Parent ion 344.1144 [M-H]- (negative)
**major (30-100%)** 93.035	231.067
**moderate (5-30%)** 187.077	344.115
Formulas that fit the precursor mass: C18H19NO6 (+1.3 ppm), C16H16FN5O3 (-5.9 ppm), C9H18F3N7O2S (+6.4 ppm), C13H25F2NO3S2 (-7.9 ppm); 67 CHNOPSFCl formulas within 10 ppm
Write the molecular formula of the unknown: C18H19NO6
Enter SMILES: Cc1oc(C(=O)N2CCOCC2C(=O)O)cc1COc1ccccc1
Instrument: Bruker timsTOF Pro 2
CE: 20/40/60 eV combined
CCS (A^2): 181.7
